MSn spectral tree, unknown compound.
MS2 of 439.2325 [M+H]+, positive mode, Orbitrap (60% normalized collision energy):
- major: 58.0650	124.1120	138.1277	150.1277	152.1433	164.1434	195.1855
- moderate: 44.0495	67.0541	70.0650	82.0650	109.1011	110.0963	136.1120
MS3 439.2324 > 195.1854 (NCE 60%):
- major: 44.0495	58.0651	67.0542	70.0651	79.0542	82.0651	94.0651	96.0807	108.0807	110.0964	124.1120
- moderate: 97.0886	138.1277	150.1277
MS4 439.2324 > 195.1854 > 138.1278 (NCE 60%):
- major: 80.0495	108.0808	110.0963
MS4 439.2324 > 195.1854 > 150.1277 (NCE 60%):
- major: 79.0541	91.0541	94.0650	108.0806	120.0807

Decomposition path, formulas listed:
C22H30F3N4O2+ -(C10H7F3N2O2)-> C12H23N2+ -(C3H7N)-> C9H16N+
C22H30F3N4O2+ -(C10H7F3N2O2)-> C12H23N2+ -(C2H7N)-> C10H16N+
FORMULA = C22H29F3N4O2
SMILES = FC(F)(F)c1ccc2c(c1)NC(=O)CN2C(=O)C(C)N1CCCC2(CCN(C)CC2)C1
